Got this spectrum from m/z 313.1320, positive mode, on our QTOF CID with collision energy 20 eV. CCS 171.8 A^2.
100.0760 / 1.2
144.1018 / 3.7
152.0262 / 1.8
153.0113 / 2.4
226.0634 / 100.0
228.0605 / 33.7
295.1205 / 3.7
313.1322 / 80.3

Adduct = [M+H]+
Neutral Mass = 312.1241
Formula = C15H21ClN2O3
Fragments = 295.1205 C15H20ClN2O2+; 226.0634 C11H13ClNO2+; 144.1018 C7H14NO2+
Rdbe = 6
Name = 2-chloro-N-[1-hydroxy-3-(morpholin-4-yl)propan-2-yl]-4-methylbenzamide
Smiles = Cc1ccc(C(=O)NC(CO)CN2CCOCC2)c(Cl)c1
